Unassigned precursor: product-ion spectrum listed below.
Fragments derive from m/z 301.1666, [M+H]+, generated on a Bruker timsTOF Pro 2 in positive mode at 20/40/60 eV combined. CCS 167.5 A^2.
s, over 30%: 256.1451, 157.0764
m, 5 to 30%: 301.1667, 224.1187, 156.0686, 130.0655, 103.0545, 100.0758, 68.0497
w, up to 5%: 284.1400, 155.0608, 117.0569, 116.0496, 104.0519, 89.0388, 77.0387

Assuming [M+H]+, subtracting the adduct gives 301.1666 - 1.0073 = 300.1593 Da for the neutral.
Candidate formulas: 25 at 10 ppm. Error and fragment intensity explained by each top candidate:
C9H20N10S 0.0 ppm, 17%
C8H22ClFN8O +1.4 ppm, 23%
C16H20N4O2 +2.3 ppm, 97%
C9H17FN10O +7.5 ppm, 78%
C11H18F2N8 -9.7 ppm, 30%
C16H20N4O2 was retained as the molecular formula: +2.3 ppm, RDBE 9, best fragment agreement.
Formulas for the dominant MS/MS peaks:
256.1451 C15H18N3O+, loss of formamide (or NH3 + CO) (CH3NO)
224.1187 C14H14N3+, loss of C2H7NO2
157.0764 C10H9N2+, loss of C6H12N2O2
156.0686 C10H8N2+, loss of C6H13N2O2
100.0758 C5H10NO+, loss of C11H11N3O
77.0387 C6H5+, loss of C10H16N4O2; phenyl
68.0497 C4H6N+, loss of C12H15N3O2
Substructures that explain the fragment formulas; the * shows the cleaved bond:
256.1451 *C1CC(OC)CN1Cc1nccn1-c1ccccc1
224.1187 *C1CC(*)N(Cc2nccn2-c2ccccc2)C1
157.0764 *Cc1nccn1-c1ccccc1
156.0686 *Cc1nccn1-c1ccccc1
Structure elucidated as c1ccccc1-n1ccnc1CN1CC(OC)CC1C(N)=O; its formula is C16H20N4O2.
